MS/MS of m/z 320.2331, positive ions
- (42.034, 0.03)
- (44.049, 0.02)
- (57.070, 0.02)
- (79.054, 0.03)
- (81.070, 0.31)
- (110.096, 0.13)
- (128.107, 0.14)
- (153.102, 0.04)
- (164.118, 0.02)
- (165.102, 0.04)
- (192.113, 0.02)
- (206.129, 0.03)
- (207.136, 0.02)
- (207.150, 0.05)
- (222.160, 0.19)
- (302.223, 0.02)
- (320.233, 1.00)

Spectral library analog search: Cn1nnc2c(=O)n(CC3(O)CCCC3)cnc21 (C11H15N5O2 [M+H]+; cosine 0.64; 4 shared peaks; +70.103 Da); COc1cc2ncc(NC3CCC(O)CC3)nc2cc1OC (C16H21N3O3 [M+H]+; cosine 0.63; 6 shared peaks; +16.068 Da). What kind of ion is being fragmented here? [M+H]+. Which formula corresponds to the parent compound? C18H29N3O2. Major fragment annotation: 222.160 C12H20N3O+, 207.150 C12H19N2O+, 165.102 C9H13N2O+, 153.102 C8H13N2O+, 128.107 C7H14NO+, 110.096 C7H12N+, 81.070 C6H9+, 42.034 C2H4N+. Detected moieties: alcohol; tertiary amine. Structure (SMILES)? CC(C)(C)c1ccc(=O)n(CC2CN(C3CCCCC3O)C2)n1. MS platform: Orbitrap ID-X, MSn scans merged into one pseudo-MS2. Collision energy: merged NCE 20/40/60.
